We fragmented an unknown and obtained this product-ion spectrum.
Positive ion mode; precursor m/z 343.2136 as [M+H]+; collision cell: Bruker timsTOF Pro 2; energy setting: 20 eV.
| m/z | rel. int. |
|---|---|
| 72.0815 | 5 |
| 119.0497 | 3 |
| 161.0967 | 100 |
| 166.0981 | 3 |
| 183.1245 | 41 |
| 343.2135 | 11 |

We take [M+H]+, so the intact neutral weighs 343.2136 - 1.0073 = 342.2063 Da.
Mass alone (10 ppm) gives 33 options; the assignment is C19H26N4O2, error +2.2 ppm, RDBE 9.
Subformula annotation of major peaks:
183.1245 C8H15N4O+, loss of C11H12O
161.0967 C11H13O+, loss of C8H14N4O
72.0815 C4H10N+, loss of C15H17N3O2
Identity: N-(2,2-dimethyl-3,4-dihydro-2H-1-benzopyran-4-yl)-1-[2-(dimethylamino)ethyl]-1H-pyrazole-3-carboxamide, C19H26N4O2, structure CN(C)CCn1ccc(C(=O)NC2CC(C)(C)Oc3ccccc32)n1.
